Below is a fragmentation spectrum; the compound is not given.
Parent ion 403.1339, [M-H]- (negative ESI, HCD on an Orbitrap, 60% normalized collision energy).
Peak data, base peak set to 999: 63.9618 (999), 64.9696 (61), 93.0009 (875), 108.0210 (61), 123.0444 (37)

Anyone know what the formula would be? C20H24N2O5S
Identify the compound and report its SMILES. CCS(=O)(=O)N1CCCc2cc(NC(=O)COc3ccccc3OC)ccc21
